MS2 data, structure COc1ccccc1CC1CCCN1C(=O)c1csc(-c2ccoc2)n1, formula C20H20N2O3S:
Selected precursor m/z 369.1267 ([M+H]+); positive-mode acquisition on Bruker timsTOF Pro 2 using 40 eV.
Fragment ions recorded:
91.0547 = 11
106.0289 = 3
121.0651 = 20
150.0013 = 7
175.1120 = 2
177.9963 = 100
196.0069 = 4
207.0232 = 3
CCS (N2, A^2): 183.1
